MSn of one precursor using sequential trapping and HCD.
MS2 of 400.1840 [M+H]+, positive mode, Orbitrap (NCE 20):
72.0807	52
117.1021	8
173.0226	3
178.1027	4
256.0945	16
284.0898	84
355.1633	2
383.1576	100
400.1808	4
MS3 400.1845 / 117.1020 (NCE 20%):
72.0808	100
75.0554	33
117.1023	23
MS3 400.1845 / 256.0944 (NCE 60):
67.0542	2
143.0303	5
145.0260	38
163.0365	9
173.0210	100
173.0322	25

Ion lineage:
C19H25F3N3O3+, minus C14H12F3NO2 gives C5H13N2O+
C19H25F3N3O3+, minus C6H12N2O2 gives C13H13F3NO+
Formula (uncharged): C19H24F3N3O3. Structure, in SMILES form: C1CN(C(=O)c2ccc(C(F)(F)F)cc2)CCC1C(=O)N(CC(N)=O)C(C)C.
